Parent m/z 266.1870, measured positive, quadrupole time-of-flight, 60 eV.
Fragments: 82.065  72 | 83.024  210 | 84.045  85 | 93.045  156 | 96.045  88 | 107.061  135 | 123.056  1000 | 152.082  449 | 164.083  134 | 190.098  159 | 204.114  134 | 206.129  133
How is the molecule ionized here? [M+H]+
Predicted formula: C14H23N3O2
Can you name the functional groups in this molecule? alcohol; methoxy; aniline nitrogen; pyrrolidine; pyrimidine
SMILES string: COc1cc(C)nc(N2CCC(CO)(C(C)C)C2)n1
